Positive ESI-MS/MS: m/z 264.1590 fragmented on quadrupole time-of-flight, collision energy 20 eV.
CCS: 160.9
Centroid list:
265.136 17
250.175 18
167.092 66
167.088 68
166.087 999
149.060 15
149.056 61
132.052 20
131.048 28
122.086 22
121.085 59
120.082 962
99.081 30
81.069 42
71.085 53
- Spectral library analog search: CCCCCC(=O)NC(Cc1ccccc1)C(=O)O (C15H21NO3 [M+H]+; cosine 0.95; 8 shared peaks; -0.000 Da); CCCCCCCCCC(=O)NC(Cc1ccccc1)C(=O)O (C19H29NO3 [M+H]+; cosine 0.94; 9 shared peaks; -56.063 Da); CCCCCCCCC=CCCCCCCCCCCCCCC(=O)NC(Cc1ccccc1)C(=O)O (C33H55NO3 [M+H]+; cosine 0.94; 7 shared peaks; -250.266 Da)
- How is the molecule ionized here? [M+H]+
- Best-fit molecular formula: C15H21NO3
- Annotate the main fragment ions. 166.087 C9H12NO2+, 120.082 C8H10N+, 99.081 C6H11O+, 81.069 C6H9+, 71.085 C5H11+
- Characteristic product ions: 120.082 = phenylalanine immonium
- What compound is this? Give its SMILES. CC(C)CCC(=O)NC(Cc1ccccc1)C(=O)O
- Structure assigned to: 2-(4-methylpentanamido)-3-phenylpropanoic acid
